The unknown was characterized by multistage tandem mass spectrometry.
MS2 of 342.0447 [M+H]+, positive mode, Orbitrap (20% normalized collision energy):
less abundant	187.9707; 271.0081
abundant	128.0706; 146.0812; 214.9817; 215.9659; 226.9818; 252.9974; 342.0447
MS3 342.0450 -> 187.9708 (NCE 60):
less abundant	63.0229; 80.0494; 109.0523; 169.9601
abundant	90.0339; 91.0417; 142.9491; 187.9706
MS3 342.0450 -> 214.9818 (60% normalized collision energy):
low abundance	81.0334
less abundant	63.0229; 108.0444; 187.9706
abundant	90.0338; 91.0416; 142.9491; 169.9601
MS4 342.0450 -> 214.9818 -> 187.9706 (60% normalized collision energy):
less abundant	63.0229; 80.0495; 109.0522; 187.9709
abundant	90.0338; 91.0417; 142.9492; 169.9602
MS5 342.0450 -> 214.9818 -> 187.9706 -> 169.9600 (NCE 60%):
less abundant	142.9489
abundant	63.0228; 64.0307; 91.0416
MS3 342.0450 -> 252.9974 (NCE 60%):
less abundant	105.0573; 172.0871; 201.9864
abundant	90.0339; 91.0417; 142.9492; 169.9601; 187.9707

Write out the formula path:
C13H17BrN3O3+ -(C6H9NO2)-> C7H8BrN2O+ -(CHN)-> C6H7BrNO+ -(H2O)-> C6H5BrN+
C13H17BrN3O3+ -(C3H7NO2)-> C10H10BrN2O+
Formula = C13H16BrN3O3
Smiles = COCC(=O)NC1CN(C(=O)c2nc(C)ccc2Br)C1
